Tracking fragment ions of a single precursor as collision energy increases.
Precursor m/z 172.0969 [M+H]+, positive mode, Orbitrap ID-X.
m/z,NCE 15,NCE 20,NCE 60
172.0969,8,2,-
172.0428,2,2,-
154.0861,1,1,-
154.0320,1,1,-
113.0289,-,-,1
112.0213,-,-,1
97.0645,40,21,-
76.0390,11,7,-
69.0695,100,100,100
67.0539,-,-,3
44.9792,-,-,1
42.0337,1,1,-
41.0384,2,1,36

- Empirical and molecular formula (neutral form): C8H13NO3
- 2D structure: O=C(O)CNC(=O)C1CCCC1
